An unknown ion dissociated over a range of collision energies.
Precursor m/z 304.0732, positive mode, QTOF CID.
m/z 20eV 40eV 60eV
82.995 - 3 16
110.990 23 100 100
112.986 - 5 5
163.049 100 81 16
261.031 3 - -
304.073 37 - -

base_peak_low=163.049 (C6H6F3N2+); base_peak_high=110.990 (C5H3OS+)
Adduct	[M+H]+
Fragments	163.049 C6H6F3N2+, 110.990 C5H3OS+, 82.995 C4H3S+
Formula	C12H12F3N3OS
Name	N-methyl-N-{[1-(2,2,2-trifluoroethyl)-1H-imidazol-2-yl]methyl}thiophene-2-carboxamide
Smiles	CN(Cc1nccn1CC(F)(F)F)C(=O)c1cccs1
